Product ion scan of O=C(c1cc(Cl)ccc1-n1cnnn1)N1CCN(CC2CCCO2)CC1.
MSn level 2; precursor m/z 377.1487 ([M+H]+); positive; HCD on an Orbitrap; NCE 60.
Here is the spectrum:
43.0179 = 176 (C2H3O+), 67.0541 = 144 (C5H7+), 85.0647 = 140 (C5H9O+), 123.9948 = 826 (C6H3ClN+), 179.0007 = 1000, 197.0112 = 131, 205.0165 = 135, 222.0431 = 210
